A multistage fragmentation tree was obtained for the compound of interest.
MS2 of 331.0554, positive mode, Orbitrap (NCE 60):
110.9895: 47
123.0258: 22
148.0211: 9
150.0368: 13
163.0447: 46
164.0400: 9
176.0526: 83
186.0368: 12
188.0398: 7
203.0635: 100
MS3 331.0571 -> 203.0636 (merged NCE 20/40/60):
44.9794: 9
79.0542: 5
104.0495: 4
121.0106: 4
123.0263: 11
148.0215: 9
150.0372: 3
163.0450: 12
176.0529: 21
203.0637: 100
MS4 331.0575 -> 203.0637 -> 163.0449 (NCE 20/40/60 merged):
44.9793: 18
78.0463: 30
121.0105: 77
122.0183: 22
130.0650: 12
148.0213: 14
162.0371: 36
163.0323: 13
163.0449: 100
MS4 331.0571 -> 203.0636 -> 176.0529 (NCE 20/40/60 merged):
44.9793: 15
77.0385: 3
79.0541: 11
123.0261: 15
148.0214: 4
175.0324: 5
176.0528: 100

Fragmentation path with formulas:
C16H15N2O2S2+ -(C5H4O2S)-> C11H11N2S+ -(C2H2N)-> C9H9NS+
C16H15N2O2S2+ -(C5H4O2S)-> C11H11N2S+ -(CHN)-> C10H10NS+
Adduct: [M+H]+
Formula: C16H14N2O2S2
Smiles: Cc1cccc2sc(N3CC(OC(=O)c4ccsc4)C3)nc12
